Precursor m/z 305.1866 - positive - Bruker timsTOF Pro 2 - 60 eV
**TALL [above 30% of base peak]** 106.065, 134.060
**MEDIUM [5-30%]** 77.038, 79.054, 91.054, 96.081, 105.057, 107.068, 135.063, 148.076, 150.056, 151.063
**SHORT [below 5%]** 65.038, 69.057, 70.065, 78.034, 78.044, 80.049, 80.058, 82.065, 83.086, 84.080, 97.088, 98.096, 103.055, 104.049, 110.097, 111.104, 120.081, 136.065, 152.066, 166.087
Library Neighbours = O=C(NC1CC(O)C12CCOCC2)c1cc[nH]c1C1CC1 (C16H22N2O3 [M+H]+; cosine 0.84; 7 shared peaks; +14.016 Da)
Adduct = [M+H]+
Neutral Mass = 304.1787
Candidate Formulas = C17H24N2O3 (+2.1 ppm), C16H29ClO3 (-3.9 ppm), C14H28N2O3S (-9.0 ppm); 15 CHNOPSFCl formulas within 10 ppm
Formula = C17H24N2O3
Precursor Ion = C17H25N2O3+
Groups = ester; amide; aniline nitrogen; benzene ring; piperidine
Name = 2-(4-methylpiperidin-1-yl)-2-oxoethyl 4-(dimethylamino)benzoate
Smiles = CC1CCN(C(=O)COC(=O)c2ccc(N(C)C)cc2)CC1
